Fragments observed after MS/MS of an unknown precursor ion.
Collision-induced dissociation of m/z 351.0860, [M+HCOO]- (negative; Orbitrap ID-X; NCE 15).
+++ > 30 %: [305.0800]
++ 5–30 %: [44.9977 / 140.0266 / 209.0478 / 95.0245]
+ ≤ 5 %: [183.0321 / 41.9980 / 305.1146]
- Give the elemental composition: C14H15ClN4O2
- Functional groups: urea; benzene ring; aryl chloride
- Elucidated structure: Cc1c(Cl)cccc1NC(=O)NCCn1ncccc1=O
